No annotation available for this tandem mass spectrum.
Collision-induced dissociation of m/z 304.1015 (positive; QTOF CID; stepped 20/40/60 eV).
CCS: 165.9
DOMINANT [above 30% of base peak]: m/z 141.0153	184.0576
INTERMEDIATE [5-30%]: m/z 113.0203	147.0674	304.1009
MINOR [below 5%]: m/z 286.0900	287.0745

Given [M+H]+, one obtains M = 304.1015 - 1.0073 = 303.0942 Da.
formula_candidates=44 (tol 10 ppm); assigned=C14H11F2N5O; error=+3.5 ppm; rdbe=11
Explaining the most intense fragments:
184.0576 C9H8F2NO+, loss of C5H4N4
141.0153 C7H3F2O+, loss of C7H9N5
113.0203 C6H3F2+, loss of C8H9N5O
Possible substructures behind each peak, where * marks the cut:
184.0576 *CCNC(=O)c1c(F)cccc1F
141.0153 *C(=O)c1c(F)cccc1F
113.0203 *c1c(F)cccc1F
The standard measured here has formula C14H11F2N5O and structure N#Cc1nccnc1NCCNC(=O)c1c(F)cccc1F.
